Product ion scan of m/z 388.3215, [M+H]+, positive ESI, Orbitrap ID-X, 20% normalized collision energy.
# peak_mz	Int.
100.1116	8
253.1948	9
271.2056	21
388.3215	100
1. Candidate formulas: C18H41N7S (-0.5 ppm), C25H41NO2 (+1.3 ppm), C22H42FNO3 (-1.7 ppm), C20H42ClN5 (+3.5 ppm)
2. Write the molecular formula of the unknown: C25H41NO2
3. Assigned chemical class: Androstane steroids
4. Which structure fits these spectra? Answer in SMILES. CCN(CC)CCOC1CCC2(C)C(=CCC3C4CCC(=O)C4(C)CCC32)C1
